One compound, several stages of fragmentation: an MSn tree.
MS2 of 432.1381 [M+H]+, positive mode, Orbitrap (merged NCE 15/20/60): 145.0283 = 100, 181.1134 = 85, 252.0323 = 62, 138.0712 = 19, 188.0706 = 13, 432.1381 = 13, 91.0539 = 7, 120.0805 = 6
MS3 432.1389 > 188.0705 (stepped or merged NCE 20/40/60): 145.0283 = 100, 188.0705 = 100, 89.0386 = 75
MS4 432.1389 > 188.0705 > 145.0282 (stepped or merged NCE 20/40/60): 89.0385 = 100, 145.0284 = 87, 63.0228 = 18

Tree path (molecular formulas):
C21H23FN3O4S+ -(C10H13FN2O2S)-> C11H10NO2+ -(C2H5N)-> C9H5O2+
FORMULA	C21H22FN3O4S
SMILES	C(=O)(NCCS(=O)(=O)N1CCN(c2ccccc2F)CC1)c1cc2ccccc2o1
